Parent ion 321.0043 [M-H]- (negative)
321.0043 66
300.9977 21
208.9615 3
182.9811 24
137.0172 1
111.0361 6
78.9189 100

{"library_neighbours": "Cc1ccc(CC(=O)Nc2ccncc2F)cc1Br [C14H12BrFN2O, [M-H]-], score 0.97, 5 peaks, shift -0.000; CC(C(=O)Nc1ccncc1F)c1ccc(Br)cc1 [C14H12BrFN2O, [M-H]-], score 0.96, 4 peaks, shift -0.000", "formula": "C14H12BrFN2O", "neutral_losses": "FH (hydrogen fluoride) to 300.9977", "groups": "amide, benzene ring, pyridine, aryl fluoride, aryl bromide", "smiles": "Cc1c(Br)cccc1CC(=O)Nc1ccncc1F", "instrument": "Bruker timsTOF Pro 2", "collision_energy": "stepped 20/40/60 eV", "ccs": "164.8"}
